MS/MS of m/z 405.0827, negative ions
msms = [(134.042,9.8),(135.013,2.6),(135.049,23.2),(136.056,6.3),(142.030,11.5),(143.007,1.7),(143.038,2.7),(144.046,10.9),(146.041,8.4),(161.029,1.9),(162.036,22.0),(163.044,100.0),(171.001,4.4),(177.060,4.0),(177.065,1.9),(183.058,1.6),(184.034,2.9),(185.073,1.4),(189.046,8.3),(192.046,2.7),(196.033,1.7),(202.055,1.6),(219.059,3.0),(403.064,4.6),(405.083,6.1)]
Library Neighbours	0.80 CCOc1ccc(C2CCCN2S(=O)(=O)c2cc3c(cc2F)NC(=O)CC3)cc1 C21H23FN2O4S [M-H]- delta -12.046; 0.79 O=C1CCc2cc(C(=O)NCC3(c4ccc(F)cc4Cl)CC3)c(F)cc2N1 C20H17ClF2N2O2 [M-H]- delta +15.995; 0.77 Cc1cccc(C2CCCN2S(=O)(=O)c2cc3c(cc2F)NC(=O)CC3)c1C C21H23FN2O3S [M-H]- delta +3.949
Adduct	[M-H]-
Candidate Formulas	C20H17ClF2N2O3 (+1.0 ppm), C18H16F2N4O3S (-2.8 ppm), C11H25Cl2N6O2PS (+6.3 ppm), C11H10F4N10O3 (+6.5 ppm), C10H20F6N4O2S2 (-7.9 ppm); 231 CHNOPSFCl formulas within 10 ppm
Formula	C20H17ClF2N2O3
Fragments	162.036 C9H5FNO-, 142.030 C9H4NO-, 136.056 C8H7FN-, 135.049 C8H6FN-, 134.042 C8H5FN-
Rdbe	12
Groups	amide, lactam, benzene ring, morpholine, aryl fluoride, aryl chloride
Smiles	O=C1CCc2cc(C(=O)N3CCOC(c4ccc(F)c(Cl)c4)C3)c(F)cc2N1
Instrument	Bruker timsTOF Pro 2
Collision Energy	60 eV
Ccs	202.0
